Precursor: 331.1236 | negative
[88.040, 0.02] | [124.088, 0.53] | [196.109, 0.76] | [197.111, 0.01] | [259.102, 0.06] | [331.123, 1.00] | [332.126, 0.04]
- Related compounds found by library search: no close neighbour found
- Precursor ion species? [M-H]-
- Formula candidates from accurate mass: C16H20N4O2S (+0.5 ppm), C16H17F5N2 (-0.9 ppm), C13H18F6N2O (-4.4 ppm); 63 CHNOPSFCl formulas within 10 ppm
- So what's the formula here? C16H20N4O2S
- rdbe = 9
- Which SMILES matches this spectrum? COCC(=O)N1CCC(Nc2nc(-c3ccccc3)ns2)CC1
- State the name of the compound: 2-methoxy-1-{4-[(3-phenyl-1,2,4-thiadiazol-5-yl)amino]piperidin-1-yl}ethan-1-one
- Instrument: Bruker timsTOF Pro 2
- Which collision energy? 20/40/60 eV combined
- Collision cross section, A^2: 194.8
